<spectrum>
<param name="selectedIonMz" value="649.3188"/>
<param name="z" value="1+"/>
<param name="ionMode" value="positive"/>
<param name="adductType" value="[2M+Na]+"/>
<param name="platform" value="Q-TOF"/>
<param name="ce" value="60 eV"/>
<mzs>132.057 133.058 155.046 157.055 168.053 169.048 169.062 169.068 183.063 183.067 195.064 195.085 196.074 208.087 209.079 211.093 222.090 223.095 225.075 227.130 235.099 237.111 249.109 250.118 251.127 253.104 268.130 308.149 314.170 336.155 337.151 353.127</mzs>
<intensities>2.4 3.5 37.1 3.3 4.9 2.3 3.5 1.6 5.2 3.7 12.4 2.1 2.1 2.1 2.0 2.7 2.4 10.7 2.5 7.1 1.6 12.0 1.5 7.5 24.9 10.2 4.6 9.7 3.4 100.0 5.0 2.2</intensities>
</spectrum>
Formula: C15H19N7O
Groups: alcohol, tertiary amine, piperidine, imidazole, pyrimidine
Smiles: n1c(CN2CCCC(O)(Cn3ccnn3)C2)cn2cccnc12
